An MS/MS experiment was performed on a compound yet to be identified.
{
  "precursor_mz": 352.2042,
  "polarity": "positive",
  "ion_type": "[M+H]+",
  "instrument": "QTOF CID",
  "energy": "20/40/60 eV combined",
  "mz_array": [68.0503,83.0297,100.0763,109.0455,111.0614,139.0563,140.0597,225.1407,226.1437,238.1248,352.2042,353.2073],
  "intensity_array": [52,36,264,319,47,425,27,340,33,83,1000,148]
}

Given [M+H]+, one obtains M = 352.2042 - 1.0073 = 351.1969 Da.
Formula: C18H26FN3O3, +3.1 ppm, RDBE 7 (one of 32 candidates at 10 ppm).
Assign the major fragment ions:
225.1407 C12H18FN2O+, loss of C6H9NO2
139.0563 C8H8FO+, loss of C10H19N3O2
111.0614 C7H8F+, loss of C11H19N3O3
109.0455 C7H6F+, loss of C11H21N3O3; fluorobenzyl
100.0763 C5H10NO+, loss of C13H17FN2O2
83.0297 C5H4F+, loss of C13H23N3O3
68.0503 C4H6N+, loss of C14H21FN2O3
Candidate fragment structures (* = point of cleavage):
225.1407 *N1CCN(Cc2cc(F)ccc2OC)CC1
139.0563 *Cc1cc(F)ccc1OC
111.0614 *Cc1cc(F)ccc1*
109.0455 *Cc1cc(F)ccc1*
Answer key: 1-[(5-fluoro-2-methoxyphenyl)methyl]-4-[(2R,4S)-4-methoxypyrrolidine-2-carbonyl]piperazine (C18H26FN3O3); SMILES COc1ccc(F)cc1CN1CCN(C(=O)C2CC(OC)CN2)CC1
